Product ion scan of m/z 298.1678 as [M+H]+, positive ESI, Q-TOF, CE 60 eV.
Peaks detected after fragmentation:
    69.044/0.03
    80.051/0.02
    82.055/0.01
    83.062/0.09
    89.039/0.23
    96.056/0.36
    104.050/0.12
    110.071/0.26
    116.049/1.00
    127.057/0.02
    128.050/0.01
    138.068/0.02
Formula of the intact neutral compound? C16H19N5O. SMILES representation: C(=O)(CCc1cnn(C)n1)NC(C)(C)c1cccc(C#N)c1. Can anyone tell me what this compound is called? N-[2-(3-cyanophenyl)propan-2-yl]-3-(2-methyl-2H-1,2,3-triazol-4-yl)propanamide.
